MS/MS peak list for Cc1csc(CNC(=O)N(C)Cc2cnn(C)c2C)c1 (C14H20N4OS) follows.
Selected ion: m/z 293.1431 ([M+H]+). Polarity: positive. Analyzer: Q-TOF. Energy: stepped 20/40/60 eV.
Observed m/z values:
mz|relative abundance
97.0765|0.07
99.0267|0.12
99.0557|0.13
109.0764|1.00
111.0267|0.14
293.1435|0.05
CCS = 172.9
